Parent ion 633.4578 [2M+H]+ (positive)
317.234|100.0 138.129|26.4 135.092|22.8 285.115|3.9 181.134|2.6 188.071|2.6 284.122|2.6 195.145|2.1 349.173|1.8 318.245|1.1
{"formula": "C18H28N4O", "rdbe": "7", "smiles": "Cn1nc(C2CC2)cc1CNC(=O)C1NCCC2CCCCC21", "instrument": "Bruker timsTOF Pro 2", "collision_energy": "stepped 20/40/60 eV", "ccs": "246.1"}
